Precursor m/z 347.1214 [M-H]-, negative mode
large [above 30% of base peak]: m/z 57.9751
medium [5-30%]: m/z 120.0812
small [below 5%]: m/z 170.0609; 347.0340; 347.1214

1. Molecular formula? C21H20N2OS
2. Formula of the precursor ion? C21H19N2OS-
3. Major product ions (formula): 120.0812 C8H10N-, 57.9751 CNS-
4. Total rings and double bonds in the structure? 13
5. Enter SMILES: C(=S)(NC(=O)Cc1cccc2ccccc12)N(CC)c1ccccc1
6. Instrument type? Orbitrap ID-X
7. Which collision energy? NCE 20%
